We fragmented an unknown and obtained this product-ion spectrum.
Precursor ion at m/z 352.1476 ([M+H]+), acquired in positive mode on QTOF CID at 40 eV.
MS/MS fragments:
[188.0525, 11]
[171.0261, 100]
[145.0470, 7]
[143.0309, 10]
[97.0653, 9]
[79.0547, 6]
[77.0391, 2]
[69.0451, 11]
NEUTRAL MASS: 351.1394
PRECURSOR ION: C17H20F2N3O3+
FORMULA: C17H19F2N3O3
RDBE: 9
GROUPS: amide; alcohol; methoxy; benzene ring; imidazole; aryl fluoride
SMILES: COc1cc(C(=O)NC2CC(Cn3ccnc3)CC2O)cc(F)c1F
